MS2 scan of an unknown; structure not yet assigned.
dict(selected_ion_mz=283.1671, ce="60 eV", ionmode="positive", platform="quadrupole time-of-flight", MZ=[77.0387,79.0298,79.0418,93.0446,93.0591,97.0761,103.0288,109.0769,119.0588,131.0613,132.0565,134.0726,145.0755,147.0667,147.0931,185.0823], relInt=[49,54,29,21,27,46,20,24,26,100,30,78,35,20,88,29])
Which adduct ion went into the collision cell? [M+H]+. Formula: C15H18N6. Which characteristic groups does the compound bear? aniline nitrogen, nitrile, piperidine, pyrazole. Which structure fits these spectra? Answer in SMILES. Cc1cc(C)n(-c2ccc(N3CCC(C#N)CC3)nn2)n1.
